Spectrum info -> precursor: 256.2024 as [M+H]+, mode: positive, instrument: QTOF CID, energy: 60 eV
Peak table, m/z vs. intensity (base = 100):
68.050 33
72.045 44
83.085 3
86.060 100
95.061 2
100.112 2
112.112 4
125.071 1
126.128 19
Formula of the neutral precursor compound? C13H25N3O2. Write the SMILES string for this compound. CC1CCCCN1CCNC(=O)C1CC(O)CN1.
